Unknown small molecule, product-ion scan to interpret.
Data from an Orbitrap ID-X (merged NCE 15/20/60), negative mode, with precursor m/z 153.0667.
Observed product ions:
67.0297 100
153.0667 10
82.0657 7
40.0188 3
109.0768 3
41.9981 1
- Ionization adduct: [M-H]-
- m/z 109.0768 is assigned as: C6H9N2-
- What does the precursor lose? CO2 (carbon dioxide) to 109.0768
- Deduce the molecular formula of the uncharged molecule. C7H10N2O2
- Double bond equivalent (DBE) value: 4
- Which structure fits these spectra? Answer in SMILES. CC(C)n1nccc1C(=O)O
- Assigned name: 1-isopropyl-1h-pyrazole-5-carboxylic acid
